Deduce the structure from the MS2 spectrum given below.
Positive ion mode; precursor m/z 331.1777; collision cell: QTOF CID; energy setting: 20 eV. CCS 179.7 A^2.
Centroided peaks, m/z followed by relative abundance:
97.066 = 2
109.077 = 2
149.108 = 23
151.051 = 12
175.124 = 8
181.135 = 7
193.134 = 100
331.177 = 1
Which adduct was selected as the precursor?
[M+H-H2O]+
Molecular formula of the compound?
C17H24N4O4
SMILES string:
Cn1ncc(C(=O)O)c1C(=O)N1CCCC(C(=O)N2CCCCC2)C1
